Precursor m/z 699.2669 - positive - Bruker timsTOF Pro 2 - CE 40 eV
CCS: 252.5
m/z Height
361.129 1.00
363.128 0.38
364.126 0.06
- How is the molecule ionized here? [2M+Na]+
- Which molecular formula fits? C17H23ClN2O3
- Annotate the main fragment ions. 361.129 C17H23ClN2NaO3+
